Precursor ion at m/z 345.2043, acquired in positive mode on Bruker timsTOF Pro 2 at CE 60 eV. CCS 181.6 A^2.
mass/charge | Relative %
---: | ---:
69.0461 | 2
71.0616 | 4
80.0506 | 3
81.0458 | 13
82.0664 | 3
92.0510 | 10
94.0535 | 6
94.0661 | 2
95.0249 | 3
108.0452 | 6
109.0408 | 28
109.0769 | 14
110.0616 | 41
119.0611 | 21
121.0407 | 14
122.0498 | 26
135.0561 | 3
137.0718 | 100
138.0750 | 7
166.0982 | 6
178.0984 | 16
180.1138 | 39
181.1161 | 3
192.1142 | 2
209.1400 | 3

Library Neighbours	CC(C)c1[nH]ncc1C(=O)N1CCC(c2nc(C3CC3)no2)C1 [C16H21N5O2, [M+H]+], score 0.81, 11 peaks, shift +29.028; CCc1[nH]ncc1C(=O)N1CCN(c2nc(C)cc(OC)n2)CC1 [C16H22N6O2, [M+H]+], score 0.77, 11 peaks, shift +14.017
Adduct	[M+H]+
Candidate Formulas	C14H25FN6O3 (-0.6 ppm), C15H29N4O3P (-2.0 ppm), C17H24N6O2 (+2.8 ppm), C17H32N2OS2 (+4.1 ppm), C12H24F4N6O (+6.5 ppm); 38 CHNOPSFCl formulas within 10 ppm
Formula	C17H24N6O2
Rdbe	9
Smiles	CC(C)c1[nH]ncc1C(=O)N1CCC(c2cc(O)nc(N(C)C)n2)C1
